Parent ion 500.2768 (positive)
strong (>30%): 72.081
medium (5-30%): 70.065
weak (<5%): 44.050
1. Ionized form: [M+H]+
2. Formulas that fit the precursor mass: C28H33N7O2 (-0.1 ppm), C23H44F2NO4PS (-0.3 ppm), C19H42ClN7O4S (-2.5 ppm); 73 CHNOPSFCl formulas within 5 ppm
3. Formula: C28H33N7O2
4. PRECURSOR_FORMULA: C28H34N7O2+
5. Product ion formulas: 72.081 C4H10N+; 70.065 C4H8N+
6. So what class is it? Indoles and derivatives / N-alkylindoles
7. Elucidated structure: C=CC(=O)Nc1cc(Nc2nccc(-c3cn(C)c4ccccc34)n2)c(OC)cc1N(C)CCN(C)C
8. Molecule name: osimertinib
9. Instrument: Orbitrap ID-X
10. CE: NCE 60%
